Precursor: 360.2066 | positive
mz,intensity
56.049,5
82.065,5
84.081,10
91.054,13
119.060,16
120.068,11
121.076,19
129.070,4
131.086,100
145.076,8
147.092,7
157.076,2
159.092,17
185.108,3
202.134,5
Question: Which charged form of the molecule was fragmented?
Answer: [M+H]+
Question: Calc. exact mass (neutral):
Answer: 359.1998
Question: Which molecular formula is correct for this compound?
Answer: C23H25N3O
Question: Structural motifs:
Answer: amide; benzene ring; pyridine; piperidine
Question: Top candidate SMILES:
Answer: O=C(C1CCCc2ccccc21)N1CCC(c2c[nH]c3ncccc23)CC1
Question: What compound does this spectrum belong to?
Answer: 4-{1H-pyrrolo[2,3-b]pyridin-3-yl}-1-(1,2,3,4-tetrahydronaphthalene-1-carbonyl)piperidine
Question: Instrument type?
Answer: Orbitrap ID-X
Question: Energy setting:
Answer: NCE 60%
